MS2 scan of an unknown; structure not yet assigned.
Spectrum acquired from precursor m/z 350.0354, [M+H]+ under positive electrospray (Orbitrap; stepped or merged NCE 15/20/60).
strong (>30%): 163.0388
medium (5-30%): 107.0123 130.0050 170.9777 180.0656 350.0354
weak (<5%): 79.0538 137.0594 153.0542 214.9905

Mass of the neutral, [M+H]+ basis: 350.0354 - 1.0073 = 349.0281 Da
Elemental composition C15H12ClN3O3S (-1.9 ppm, RDBE 11), picked from 59 formulas within 5 ppm.
Can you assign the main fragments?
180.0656 C9H10NO3+, loss of C6H3ClN2S
170.9777 C6H4ClN2S+, loss of C9H9NO3
163.0388 C9H7O3+, loss of C6H6ClN3S
137.0594 C8H9O2+, loss of C7H4ClN3OS
107.0123 C6H3O2+, loss of C9H10ClN3OS
Fragment-to-structure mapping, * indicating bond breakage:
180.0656 *NC(=O)c1ccc2c(c1)OCCO2
170.9777 *C(=S)Nc1ccc(Cl)cn1
163.0388 *C(=O)c1ccc2c(c1)OCCO2
137.0594 *c1ccc2c(c1)OCCO2
Match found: C15H12ClN3O3S / O=C(NC(=S)Nc1ccc(Cl)cn1)c1ccc2c(c1)OCCO2
